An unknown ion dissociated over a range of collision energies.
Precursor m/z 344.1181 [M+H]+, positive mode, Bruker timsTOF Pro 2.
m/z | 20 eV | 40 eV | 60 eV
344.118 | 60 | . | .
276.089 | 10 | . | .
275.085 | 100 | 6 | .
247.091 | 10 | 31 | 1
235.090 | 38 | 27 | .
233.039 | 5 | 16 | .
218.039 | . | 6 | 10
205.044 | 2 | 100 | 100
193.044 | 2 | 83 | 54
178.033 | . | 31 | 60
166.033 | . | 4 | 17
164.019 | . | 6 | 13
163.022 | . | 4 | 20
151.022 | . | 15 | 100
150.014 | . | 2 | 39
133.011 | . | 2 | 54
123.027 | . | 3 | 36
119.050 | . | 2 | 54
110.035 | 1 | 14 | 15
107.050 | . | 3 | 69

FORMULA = C16H17N5O2S
SMILES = CC(C)Oc1ccc(-c2csc(NC(=O)Cn3cncn3)n2)cc1
NAME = N-{4-[4-(propan-2-yloxy)phenyl]-1,3-thiazol-2-yl}-2-(1H-1,2,4-triazol-1-yl)acetamide
